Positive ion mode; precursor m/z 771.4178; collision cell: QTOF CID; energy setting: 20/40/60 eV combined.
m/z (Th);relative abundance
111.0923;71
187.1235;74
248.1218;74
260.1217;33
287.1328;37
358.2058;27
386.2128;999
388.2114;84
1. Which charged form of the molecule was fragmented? [2M+H]+
2. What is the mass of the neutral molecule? 385.2049
3. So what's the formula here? C19H27N7S
4. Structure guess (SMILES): CCCCn1nnnc1CSc1nnc(-c2ccc(C(C)(C)C)cc2)n1C
